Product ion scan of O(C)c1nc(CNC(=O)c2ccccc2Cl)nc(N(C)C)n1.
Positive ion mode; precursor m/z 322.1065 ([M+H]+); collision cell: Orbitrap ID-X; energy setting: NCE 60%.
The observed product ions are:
moz = [85.076, 99.091, 110.071, 129.010, 138.994, 139.006];
RelativeIntensity = [28, 3, 5, 4, 100, 14];
